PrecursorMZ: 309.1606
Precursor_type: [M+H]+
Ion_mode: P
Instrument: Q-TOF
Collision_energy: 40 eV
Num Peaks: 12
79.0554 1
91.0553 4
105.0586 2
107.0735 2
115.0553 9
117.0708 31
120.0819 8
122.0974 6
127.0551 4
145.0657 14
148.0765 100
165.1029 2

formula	C19H20N2O2
groups	amide; aniline nitrogen; benzene ring; furan
smiles	CN(C)c1ccc(C(=O)NCCc2cc3ccccc3o2)cc1
